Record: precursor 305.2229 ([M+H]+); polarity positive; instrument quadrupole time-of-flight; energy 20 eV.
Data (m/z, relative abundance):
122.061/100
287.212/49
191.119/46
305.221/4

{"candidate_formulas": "C18H28N2O2 (+1.8 ppm), C16H33O3P (-3.6 ppm), C16H27F3N2 (+9.8 ppm); 9 CHNOPSFCl formulas within 10 ppm", "formula": "C18H28N2O2", "neutral_losses": "H2O (water) to 287.212", "rdbe": "6", "smiles": "Cc1ccc(C(=O)N2CCCC2C2CCCCC2(C)O)n1C", "name": "2-[1-(1,5-dimethyl-1H-pyrrole-2-carbonyl)pyrrolidin-2-yl]-1-methylcyclohexan-1-ol"}
